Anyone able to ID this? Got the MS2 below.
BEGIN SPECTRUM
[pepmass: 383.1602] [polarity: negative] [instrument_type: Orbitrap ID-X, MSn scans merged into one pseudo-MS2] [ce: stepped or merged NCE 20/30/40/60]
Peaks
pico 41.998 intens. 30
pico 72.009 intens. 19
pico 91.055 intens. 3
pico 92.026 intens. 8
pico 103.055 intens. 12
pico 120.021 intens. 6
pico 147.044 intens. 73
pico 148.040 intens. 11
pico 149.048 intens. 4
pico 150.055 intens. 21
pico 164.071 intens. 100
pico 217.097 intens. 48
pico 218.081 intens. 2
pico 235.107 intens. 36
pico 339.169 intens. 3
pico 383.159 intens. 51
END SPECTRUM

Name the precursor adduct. [M-H]-
What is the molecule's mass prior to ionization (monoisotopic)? 384.1685
State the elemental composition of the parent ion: C21H23N2O5-
Telltale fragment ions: 41.998 = cyanate
Formula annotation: C21H24N2O5
Q: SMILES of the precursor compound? COc1ccc(C(=O)NCCCC(=O)NC(Cc2ccccc2)C(=O)O)cc1
